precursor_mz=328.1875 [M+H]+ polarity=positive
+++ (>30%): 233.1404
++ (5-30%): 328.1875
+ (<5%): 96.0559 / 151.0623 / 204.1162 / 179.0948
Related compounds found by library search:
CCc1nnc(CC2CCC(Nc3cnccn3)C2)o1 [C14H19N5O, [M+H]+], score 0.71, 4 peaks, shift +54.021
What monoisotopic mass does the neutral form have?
327.1808
Formula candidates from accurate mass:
C16H29N3S2 (-0.2 ppm), C16H21N7O (-1.6 ppm), C11H21F4N7 (+2.3 ppm), C13H30FN3OS2 (-3.7 ppm), C18H30ClNS (+4.5 ppm); 28 CHNOPSFCl formulas within 10 ppm
Deduce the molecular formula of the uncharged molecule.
C16H21N7O
Identify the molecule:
N-[(1r,4r)-4-{5H,6H,7H,8H-[1,2,4]triazolo[1,5-a]pyrazine-7-carbonyl}cyclohexyl]pyrimidin-2-amine
Translate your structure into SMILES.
O=C(C1CCC(Nc2ncccn2)CC1)N1CCn2ncnc2C1
Which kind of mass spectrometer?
Bruker timsTOF Pro 2
Collision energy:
20 eV
CCS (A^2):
182.5
